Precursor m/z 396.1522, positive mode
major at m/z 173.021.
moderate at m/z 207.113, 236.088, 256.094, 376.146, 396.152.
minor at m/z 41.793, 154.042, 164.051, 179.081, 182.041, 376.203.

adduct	[M+H]+
formula	C19H20F3N3O3
name	3-cyclopropyl-1-{1-[2-(trifluoromethyl)benzoyl]piperidin-4-yl}imidazolidine-2,4-dione
smiles	c1cccc(C(=O)N2CCC(N3CC(=O)N(C4CC4)C3=O)CC2)c1C(F)(F)F
instrument	Orbitrap ID-X
collision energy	NCE 30
